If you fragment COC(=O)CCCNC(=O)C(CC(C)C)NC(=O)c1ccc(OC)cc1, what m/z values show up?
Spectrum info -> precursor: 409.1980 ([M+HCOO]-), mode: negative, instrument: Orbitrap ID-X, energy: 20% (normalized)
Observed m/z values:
• x 44.9976 | i 25 | annotation CHO2-
• x 84.0448 | i 15
• x 246.1124 | i 100 | annotation C14H16NO3-
• x 331.1653 | i 6 | annotation C18H23N2O4-
